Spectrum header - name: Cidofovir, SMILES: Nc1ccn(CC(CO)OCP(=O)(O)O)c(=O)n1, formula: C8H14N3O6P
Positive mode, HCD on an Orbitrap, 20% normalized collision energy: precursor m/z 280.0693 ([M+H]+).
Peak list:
Product m/z	Int. [%]	label
112.0505	23	C4H6N3O+
168.0769	29	C7H10N3O2+
196.0370	3
244.0482	9	C8H11N3O4P+
262.0585	88	C8H13N3O5P+
280.0694	100	C8H15N3O6P+
